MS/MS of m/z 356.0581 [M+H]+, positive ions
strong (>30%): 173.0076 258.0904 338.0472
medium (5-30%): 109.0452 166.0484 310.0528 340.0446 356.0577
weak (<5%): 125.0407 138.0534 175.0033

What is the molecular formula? C13H13F4NO4S. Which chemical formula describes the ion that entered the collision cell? C13H14F4NO4S+. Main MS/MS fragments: 338.0472 C13H12F4NO3S+, 310.0528 C12H12F4NO2S+, 166.0484 C6H7F3NO+. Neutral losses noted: H2O (water) to 338.0472; CH2O2 (formic acid (or H2O + CO)) to 310.0528. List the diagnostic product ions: 109.0452 = fluorobenzyl. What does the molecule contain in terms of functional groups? carboxylic acid, sulfonamide, benzene ring, pyrrolidine, trifluoromethyl, aryl fluoride. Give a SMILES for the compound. C1(C(F)(F)F)CN(S(=O)(=O)c2cccc(C)c2F)CC1C(=O)O. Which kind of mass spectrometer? Bruker timsTOF Pro 2. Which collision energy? 20 eV. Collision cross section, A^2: 163.1.
